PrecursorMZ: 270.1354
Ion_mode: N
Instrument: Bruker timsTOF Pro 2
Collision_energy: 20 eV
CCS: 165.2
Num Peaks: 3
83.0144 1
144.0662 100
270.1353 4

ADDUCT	[M-H]-
CANDIDATE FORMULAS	C14H25NS2 (-0.6 ppm), C13H21NO5 (+2.6 ppm), C6H19ClFN9 (-3.4 ppm), C12H22N3O2P (-8.4 ppm); 13 CHNOPSFCl formulas within 10 ppm
FORMULA	C13H21NO5
PRECURSOR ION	C13H20NO5-
FRAGMENTS	144.0662 C6H10NO3-
NAME	2-{4-[2-(1-methoxycyclobutyl)acetyl]morpholin-3-yl}acetic acid
SMILES	COC1(CC(=O)N2CCOCC2CC(=O)O)CCC1
